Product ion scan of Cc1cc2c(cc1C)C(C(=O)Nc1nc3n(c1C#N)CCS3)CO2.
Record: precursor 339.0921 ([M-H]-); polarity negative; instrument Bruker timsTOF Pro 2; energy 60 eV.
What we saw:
104.0135 0.08; 105.0712 0.04; 121.9801 0.02; 133.0652 0.03; 136.9924 0.04; 145.0648 0.06; 146.0732 0.03; 147.0808 0.26
159.0306 0.02; 161.0606 1.00; 163.9799 0.04
